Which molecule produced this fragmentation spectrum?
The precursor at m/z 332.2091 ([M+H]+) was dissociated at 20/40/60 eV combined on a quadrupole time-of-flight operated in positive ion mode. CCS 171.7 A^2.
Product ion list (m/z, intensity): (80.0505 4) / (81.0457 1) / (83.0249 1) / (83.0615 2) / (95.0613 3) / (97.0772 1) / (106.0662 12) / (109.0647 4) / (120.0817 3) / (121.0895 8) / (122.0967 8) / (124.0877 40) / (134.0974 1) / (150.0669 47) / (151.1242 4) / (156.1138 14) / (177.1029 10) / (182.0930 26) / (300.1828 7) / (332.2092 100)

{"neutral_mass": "331.2008", "precursor_ion": "C17H26N5O2+", "fragments": "182.0930 C8H12N3O2+; 156.1138 C7H14N3O+; 150.0669 C7H8N3O+; 124.0877 C6H10N3+; 106.0662 C7H8N+", "formula": "C17H25N5O2", "rdbe": "8", "groups": "methoxy, urea, pyridine, pyrazole", "smiles": "C(=O)(NCC(C)(C)c1ccncc1)Nc1cc(CCOC)nn1C"}
